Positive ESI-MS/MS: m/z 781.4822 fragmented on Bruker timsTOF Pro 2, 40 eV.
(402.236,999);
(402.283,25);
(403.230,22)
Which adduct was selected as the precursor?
[2M+Na]+
Q: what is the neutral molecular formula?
C20H33N3O4
Which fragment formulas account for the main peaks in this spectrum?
402.236 C20H33N3NaO4+
